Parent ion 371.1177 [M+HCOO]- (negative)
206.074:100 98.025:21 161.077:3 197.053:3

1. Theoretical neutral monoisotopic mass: 326.1197
2. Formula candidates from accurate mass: C16H20ClFN2O2 (-0.7 ppm), C10H23N4O4PS (+5.3 ppm), C14H25ClFO3P (-5.8 ppm), C11H20F2N4O3S (-9.0 ppm), C13H18N4O6 (-9.6 ppm); 54 CHNOPSFCl formulas within 10 ppm
3. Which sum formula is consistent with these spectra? C16H20ClFN2O2
4. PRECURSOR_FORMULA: C17H21ClFN2O4-
5. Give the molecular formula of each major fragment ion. 206.074 C12H13ClN-; 161.077 C11H10F-; 98.025 C4H4NO2-
6. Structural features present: amide, benzene ring, aryl fluoride, aryl chloride
7. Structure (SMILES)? C(=O)(CNC(C)=O)NCC1(c2cccc(Cl)c2F)CCCC1
8. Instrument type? Bruker timsTOF Pro 2
9. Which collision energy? 40 eV
10. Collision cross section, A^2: 179.5
